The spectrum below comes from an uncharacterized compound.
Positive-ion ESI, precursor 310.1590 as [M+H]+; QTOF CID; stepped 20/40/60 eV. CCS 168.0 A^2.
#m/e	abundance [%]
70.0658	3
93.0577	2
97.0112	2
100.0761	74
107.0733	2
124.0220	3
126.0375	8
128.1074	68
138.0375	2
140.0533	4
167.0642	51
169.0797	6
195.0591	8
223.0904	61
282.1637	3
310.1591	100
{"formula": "C15H23N3O2S", "smiles": "O=C1CN(CCCN2CCOCC2)CCN1c1cccs1"}
